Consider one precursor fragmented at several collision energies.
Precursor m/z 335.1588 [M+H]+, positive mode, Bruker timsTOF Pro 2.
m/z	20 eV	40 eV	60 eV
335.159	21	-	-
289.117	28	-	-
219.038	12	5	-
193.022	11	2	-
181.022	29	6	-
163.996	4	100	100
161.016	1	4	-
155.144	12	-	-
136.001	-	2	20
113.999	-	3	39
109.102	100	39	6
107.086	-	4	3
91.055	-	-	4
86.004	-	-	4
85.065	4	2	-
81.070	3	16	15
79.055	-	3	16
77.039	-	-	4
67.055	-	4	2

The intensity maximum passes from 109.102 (C8H13+) at low energy to 163.996 (C5HF3NO2+) at high energy.
Formula	C15H21F3N2O3
Smiles	CCOC1CC(NC(=O)c2ncoc2C(F)(F)F)C1(CC)CC
